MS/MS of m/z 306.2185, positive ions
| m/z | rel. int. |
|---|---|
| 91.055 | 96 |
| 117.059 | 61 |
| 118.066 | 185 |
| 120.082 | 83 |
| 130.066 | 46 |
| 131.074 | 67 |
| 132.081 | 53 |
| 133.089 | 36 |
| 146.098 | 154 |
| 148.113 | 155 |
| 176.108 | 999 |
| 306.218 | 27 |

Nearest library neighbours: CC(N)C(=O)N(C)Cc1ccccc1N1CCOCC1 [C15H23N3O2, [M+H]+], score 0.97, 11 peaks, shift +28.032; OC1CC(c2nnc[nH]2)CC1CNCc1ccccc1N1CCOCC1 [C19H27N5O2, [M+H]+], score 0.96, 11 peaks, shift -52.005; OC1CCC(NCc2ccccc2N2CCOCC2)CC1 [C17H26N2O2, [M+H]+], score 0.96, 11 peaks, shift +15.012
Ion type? [M+H]+
Neutral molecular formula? C17H27N3O2
Rings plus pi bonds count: 6
Functional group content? secondary amine; tertiary amine; aniline nitrogen; benzene ring; morpholine
Structure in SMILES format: CN1CCOC(CNCc2ccccc2N2CCOCC2)C1
Which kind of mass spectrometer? Bruker timsTOF Pro 2
Energy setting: 20/40/60 eV combined
Collision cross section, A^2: 172.0
